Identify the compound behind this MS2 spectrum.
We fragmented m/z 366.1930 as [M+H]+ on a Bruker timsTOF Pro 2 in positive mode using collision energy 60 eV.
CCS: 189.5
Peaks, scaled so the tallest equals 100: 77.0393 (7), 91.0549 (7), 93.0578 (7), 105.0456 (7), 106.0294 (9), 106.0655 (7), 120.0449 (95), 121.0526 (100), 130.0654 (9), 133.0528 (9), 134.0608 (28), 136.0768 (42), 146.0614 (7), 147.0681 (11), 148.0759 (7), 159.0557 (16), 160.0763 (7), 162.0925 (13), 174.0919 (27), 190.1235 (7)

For [M+H]+ the neutral molecule weighs 366.1930 - 1.0073 = 365.1857.
Of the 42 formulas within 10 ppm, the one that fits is C20H23N5O2 (+1.5 ppm, RDBE 12).
Assigned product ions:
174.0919 C11H12NO+, loss of C9H12N4O
162.0925 C10H12NO+, loss of C10H12N4O
147.0681 C7H7N4+, loss of C13H17NO2
136.0768 C8H10NO+, loss of C12H14N4O
134.0608 C8H8NO+, loss of C12H16N4O
133.0528 C6H5N4+, loss of C14H19NO2
130.0654 C9H8N+, loss of C11H16N4O2
120.0449 C7H6NO+, loss of C13H18N4O
106.0294 C6H4NO+, loss of C14H20N4O
Answer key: N-[1-(2-methoxyphenyl)piperidin-4-yl]-3-(3-methyl-1,2,4-oxadiazol-5-yl)pyridin-2-amine (C20H23N5O2); SMILES COc1ccccc1N1CCC(Nc2ncccc2-c2nc(C)no2)CC1
